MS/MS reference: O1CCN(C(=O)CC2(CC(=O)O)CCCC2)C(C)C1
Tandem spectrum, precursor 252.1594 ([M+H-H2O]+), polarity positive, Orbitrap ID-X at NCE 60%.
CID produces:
peaks = [(42.0337,15,"C2H4N+"),(44.0494,7,"C2H6N+"),(55.0541,3,"C4H7+"),(59.0489,7,"C3H7O+"),(60.0442,4,"C2H6NO+"),(67.0539,8,"C5H7+"),(70.0284,100,"C3H4NO+"),(72.0441,35,"C3H6NO+"),(79.0539,10,"C6H7+"),(81.0696,31,"C6H9+"),(95.0852,14,"C7H11+"),(100.0754,3,"C5H10NO+"),(102.0910,20,"C5H12NO+"),(109.0645,23,"C7H9O+"),(128.0703,6,"C6H10NO2+")]
